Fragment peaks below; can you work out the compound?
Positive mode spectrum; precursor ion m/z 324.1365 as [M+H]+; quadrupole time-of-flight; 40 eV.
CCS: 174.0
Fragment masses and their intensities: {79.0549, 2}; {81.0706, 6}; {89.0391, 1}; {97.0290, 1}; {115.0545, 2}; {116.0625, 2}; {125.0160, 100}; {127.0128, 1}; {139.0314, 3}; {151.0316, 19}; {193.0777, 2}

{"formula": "C17H22ClNO3", "name": "N-[3-(3-chlorophenyl)cyclohexyl]-3-hydroxyoxolane-3-carboxamide", "smiles": "N(C(=O)C1(O)CCOC1)C1CCCC(c2cccc(Cl)c2)C1"}
